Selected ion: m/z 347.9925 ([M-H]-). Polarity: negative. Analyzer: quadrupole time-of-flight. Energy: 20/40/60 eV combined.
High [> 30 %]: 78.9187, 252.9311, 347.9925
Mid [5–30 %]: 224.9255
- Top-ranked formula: C13H12BrN5S
- Write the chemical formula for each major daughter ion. 252.9311 C8H4BrN3S-; 78.9187 Br-
- Fingerprint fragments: 78.9187 = bromide
- Annotation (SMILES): Cn1ccnc1CSc1nnc(-c2ccccc2Br)[nH]1
